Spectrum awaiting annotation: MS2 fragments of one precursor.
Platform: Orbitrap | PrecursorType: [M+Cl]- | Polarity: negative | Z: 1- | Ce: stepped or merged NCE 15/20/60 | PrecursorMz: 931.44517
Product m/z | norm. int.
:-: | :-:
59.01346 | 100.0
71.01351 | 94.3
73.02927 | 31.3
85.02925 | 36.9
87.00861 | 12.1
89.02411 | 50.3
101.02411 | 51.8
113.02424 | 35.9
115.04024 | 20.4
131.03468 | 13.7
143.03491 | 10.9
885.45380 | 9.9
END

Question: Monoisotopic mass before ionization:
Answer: 896.4770
Question: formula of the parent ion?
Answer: C46H72ClO17-
Question: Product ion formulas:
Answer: 115.04024 C5H7O3-, 113.02424 C5H5O3-, 101.02411 C4H5O3-, 89.02411 C3H5O3-, 85.02925 C4H5O2-, 73.02927 C3H5O2-, 71.01351 C3H3O2-, 59.01346 C2H3O2-
Question: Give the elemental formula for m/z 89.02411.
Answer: C3H5O3-
Question: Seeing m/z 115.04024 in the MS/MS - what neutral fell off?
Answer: C41H65ClO14
Question: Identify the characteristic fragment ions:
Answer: 113.02424 = hexuronic-acid or hexose ring fragment; 59.01346 = acetate or sugar cross-ring ion
Question: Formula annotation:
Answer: C46H72O17
Question: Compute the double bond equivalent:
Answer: 11
Question: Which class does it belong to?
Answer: Lipids and lipid-like molecules / Steroids and steroid derivatives
Question: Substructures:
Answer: ester; alcohol; glycoside; steroid-type tetracycle
Question: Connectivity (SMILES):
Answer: CC(=O)OC1CC2=CCC3C4CC5OC6(CCC(C)CO6)C(C)C5C4(C)CCC3C2(C)C(OC2OC(C)C(O)C(OC3OCC(O)C(O)C3O)C2OC2OC(C)C(O)C(O)C2O)C1
Question: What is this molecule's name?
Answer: ophiopojaponin C
